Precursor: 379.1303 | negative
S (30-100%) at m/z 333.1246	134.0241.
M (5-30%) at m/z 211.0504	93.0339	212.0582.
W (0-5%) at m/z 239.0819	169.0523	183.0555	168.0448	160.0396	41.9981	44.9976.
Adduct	[M+HCOO]-
Candidate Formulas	C12H20ClFN6O2 (+0.2 ppm), C11H20FN6O3P (+0.7 ppm), C20H18N2O3 (+1.1 ppm), C10H24F2N4O2S2 (+3.7 ppm), C10H25ClFN4O3P (-4.7 ppm); 32 CHNOPSFCl formulas within 5 ppm
Formula	C20H18N2O3
Fragments	333.1246 C20H17N2O3-; 211.0504 C12H7N2O2-; 134.0241 C7H4NO2-
Smiles	O=C(Nc1cccc(OCCOc2ccccc2)c1)c1cccnc1
Instrument	Orbitrap ID-X
Collision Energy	stepped or merged NCE 15/20/60
